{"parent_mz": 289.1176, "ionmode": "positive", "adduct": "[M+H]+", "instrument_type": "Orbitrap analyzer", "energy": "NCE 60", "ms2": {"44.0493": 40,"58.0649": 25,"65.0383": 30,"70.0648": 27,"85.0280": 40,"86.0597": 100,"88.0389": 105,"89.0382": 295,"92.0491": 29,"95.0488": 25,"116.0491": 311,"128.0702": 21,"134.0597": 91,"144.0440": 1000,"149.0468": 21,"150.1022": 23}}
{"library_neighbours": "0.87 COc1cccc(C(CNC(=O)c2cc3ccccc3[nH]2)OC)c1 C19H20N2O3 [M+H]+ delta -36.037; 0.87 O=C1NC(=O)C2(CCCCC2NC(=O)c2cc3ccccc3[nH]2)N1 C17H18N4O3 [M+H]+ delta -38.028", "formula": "C15H16N2O4", "precursor_ion": "C15H17N2O4+", "rdbe": "9", "groups": "carboxylic acid; amide; benzene ring; indole; morpholine", "smiles": "O1CCN(C(=O)c2cc3ccccc3[nH]2)CC1CC(=O)O"}
